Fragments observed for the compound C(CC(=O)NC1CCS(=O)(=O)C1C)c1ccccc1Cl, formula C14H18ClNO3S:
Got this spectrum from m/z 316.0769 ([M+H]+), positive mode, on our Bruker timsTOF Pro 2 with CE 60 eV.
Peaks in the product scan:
strong (>30%): 103.055 [C8H7+] 125.016 [C7H6Cl+] 77.039 [C6H5+]
medium (5-30%): 139.031 [C8H8Cl+] 89.039 [C7H5+]
weak (<5%): 102.047 [C8H6+]
